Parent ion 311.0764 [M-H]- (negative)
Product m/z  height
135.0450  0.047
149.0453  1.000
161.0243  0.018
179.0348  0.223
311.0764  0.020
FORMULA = C14H16O8
FRAGMENTS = 179.0348 C9H7O4-; 149.0453 C5H9O5-; 135.0450 C8H7O2-
NEUTRAL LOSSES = C9H6O3 (a caffeoyl unit) to 149.0453
DIAGNOSTIC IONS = 179.0348 = caffeate
CLASS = Phenylpropanoids and polyketides > Cinnamic acids and derivatives > Hydroxycinnamic acids and derivatives
NP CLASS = Shikimates and Phenylpropanoids / Phenylpropanoids (C6-C3) / Cinnamic acids and derivatives
NAME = 4-[(E)-3-(3,4-dihydroxyphenyl)prop-2-enoyl]oxy-2,3-dihydroxy-2-methylbutanoic acid
SMILES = C(OC(=O)C=Cc1ccc(O)c(O)c1)C(O)C(C)(O)C(=O)O
REPORTED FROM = Bidens pilosa
INSTRUMENT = Orbitrap ID-X
COLLISION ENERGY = NCE 20
